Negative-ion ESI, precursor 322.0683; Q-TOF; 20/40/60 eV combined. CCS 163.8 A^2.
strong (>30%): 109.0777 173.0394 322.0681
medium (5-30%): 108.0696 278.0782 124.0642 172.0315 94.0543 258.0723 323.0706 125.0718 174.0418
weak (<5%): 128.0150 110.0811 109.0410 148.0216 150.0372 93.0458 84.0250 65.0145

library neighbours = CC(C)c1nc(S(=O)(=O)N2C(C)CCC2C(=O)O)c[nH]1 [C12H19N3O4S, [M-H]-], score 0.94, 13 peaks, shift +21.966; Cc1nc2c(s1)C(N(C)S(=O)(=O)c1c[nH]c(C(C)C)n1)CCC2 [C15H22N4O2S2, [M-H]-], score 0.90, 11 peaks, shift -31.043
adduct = [M-H]-
neutral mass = 323.0751
formula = C11H15F2N3O4S
fragments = 173.0394 C6H9N2O2S-, 109.0777 C6H9N2-, 108.0696 C6H8N2-
smiles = CC(C)c1nc(S(=O)(=O)N2CC(F)(F)CC2C(=O)O)c[nH]1
name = (2R)-4,4-difluoro-1-{[2-(propan-2-yl)-1H-imidazol-4-yl]sulfonyl}pyrrolidine-2-carboxylic acid
